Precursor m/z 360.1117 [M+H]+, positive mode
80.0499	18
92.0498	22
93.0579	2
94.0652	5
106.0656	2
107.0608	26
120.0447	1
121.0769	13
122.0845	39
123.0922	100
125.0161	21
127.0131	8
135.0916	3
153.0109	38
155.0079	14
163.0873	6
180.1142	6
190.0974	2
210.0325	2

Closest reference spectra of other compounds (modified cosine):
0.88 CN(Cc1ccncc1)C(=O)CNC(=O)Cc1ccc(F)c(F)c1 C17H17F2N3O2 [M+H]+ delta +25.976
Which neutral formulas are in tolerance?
C15H19ClFN3O4 (-1.1 ppm), C12H22FNO8S (-1.6 ppm), C18H18ClN3O3 (+2.1 ppm), C15H22Cl2F3NO (+3.8 ppm), C10H19F2N5O5S (-8.6 ppm); 92 CHNOPSFCl formulas within 10 ppm
What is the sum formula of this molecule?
C18H18ClN3O3
Detected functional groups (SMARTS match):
amide; benzene ring; pyridine; aryl chloride
Annotation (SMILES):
CN(Cc1ccncc1)C(=O)CNC(=O)C1Cc2cc(Cl)ccc2O1
MS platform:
Bruker timsTOF Pro 2
Collision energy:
40 eV
Collision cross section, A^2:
170.2
